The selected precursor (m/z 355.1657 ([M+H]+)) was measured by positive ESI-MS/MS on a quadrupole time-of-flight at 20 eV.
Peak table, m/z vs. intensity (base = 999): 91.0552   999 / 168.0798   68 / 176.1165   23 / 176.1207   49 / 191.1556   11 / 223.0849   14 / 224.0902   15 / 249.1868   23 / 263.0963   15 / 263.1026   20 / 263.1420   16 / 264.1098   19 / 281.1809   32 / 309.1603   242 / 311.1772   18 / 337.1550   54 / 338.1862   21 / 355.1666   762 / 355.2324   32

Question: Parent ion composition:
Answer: C20H23N2O4+
Question: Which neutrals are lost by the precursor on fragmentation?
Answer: H2O (water) to 337.1550, CH2O2 (formic acid (or H2O + CO)) to 309.1603
Question: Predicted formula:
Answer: C20H22N2O4
Question: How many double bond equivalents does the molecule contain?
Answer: 11
Question: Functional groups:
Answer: carboxylic acid, amide, benzene ring, pyridine
Question: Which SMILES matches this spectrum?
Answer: O=C(O)c1ccnc(C(=O)N(Cc2ccccc2)CC2CCOCC2)c1
